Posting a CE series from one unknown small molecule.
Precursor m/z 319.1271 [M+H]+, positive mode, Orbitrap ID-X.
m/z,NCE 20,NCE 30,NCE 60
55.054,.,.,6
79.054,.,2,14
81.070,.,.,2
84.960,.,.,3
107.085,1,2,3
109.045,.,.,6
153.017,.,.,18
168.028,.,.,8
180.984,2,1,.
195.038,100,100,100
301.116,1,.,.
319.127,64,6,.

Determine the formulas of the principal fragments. 195.038 C9H8FN2S+, 79.054 C6H7+
Predicted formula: C17H19FN2OS
Structure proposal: N(C(=O)CCC1CCCC1)c1nc(-c2ccc(F)cc2)cs1
